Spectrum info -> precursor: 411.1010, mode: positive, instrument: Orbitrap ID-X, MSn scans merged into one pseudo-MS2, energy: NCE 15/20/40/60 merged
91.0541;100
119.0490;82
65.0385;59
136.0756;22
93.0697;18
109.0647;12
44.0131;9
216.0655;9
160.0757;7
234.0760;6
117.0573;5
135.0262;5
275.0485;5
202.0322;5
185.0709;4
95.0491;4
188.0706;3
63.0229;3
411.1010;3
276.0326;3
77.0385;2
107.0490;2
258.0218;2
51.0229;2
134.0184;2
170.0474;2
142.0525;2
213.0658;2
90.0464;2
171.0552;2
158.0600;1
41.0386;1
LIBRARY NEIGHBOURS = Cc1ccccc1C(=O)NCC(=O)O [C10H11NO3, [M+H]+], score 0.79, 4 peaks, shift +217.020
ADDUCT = [M+H]+
CANDIDATE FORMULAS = C21H18N2O5S (+0.2 ppm), C27H16F2S (-0.9 ppm), C11H25ClFN4O5PS (-4.5 ppm); 124 CHNOPSFCl formulas within 5 ppm
FORMULA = C21H18N2O5S
RDBE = 14
SMILES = c1(OC)ccc(-c2ccc(C(=O)O)o2)c(NC(=S)NC(=O)c2ccccc2C)c1
